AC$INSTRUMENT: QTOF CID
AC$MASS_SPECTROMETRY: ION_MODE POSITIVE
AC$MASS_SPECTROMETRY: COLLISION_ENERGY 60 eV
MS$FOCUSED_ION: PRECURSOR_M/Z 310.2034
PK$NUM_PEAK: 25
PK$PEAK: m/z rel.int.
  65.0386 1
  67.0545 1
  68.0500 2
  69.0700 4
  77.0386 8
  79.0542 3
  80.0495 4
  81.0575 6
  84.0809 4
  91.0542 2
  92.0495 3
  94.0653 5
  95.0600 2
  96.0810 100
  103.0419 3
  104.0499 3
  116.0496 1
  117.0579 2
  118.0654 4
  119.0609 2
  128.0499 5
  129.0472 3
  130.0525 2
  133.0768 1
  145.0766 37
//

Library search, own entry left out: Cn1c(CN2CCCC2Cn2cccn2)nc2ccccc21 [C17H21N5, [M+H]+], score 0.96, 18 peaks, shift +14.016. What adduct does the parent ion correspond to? [M+H]+. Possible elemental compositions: C18H23N5 (+2.5 ppm), C14H31NO4S (-4.1 ppm), C10H27N7O2S (+4.6 ppm), C17H27NO4 (+6.8 ppm); 15 CHNOPSFCl formulas within 10 ppm. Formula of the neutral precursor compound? C18H23N5. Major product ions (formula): 145.0766 C9H9N2+, 96.0810 C6H10N+, 77.0386 C6H5+. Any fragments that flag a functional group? 77.0386 = phenyl. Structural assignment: c12ccccc1nc(CN1CCCC1Cn1cc(C)cn1)n2C.
